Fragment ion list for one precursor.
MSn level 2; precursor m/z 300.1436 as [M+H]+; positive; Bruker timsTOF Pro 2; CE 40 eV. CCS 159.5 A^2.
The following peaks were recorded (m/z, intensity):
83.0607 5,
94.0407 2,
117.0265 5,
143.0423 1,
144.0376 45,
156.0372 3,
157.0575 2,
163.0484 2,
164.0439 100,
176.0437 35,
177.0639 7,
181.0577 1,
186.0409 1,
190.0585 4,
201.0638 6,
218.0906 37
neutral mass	299.1358
formula	C13H16F3N5
rdbe	7
smiles	Cc1cnn(C(C)C(C)Nc2nccc(C(F)(F)F)n2)c1
